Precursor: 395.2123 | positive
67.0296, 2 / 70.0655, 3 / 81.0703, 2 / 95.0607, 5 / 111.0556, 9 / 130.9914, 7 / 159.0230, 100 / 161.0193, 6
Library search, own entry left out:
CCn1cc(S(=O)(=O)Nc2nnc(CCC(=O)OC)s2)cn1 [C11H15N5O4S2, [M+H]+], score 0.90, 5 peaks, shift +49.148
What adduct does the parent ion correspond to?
[M+H]+
Give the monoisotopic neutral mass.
394.2039
Possible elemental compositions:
C17H32F5O2P (-2.5 ppm), C19H30N4O3S (+2.9 ppm), C13H30ClF3N6O2 (-5.2 ppm), C14H28F2N8OS (-6.2 ppm), C16H32Cl2N6O (+9.0 ppm); 66 CHNOPSFCl formulas within 10 ppm
Chemical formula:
C19H30N4O3S
What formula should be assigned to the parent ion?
C19H31N4O3S+
Key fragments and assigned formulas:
130.9914 C3H3N2O2S+, 111.0556 C5H7N2O+, 95.0607 C5H7N2+, 70.0655 C4H8N+
Which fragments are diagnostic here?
70.0655 = pyrrolinium (proline/pyrrolidine immonium)
Proposed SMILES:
CCn1cc(S(=O)(=O)N2CCCC2C(=O)N2CCCC2C2CCCC2)cn1
Which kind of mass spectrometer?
Bruker timsTOF Pro 2
Collision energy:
60 eV
CCS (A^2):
194.8
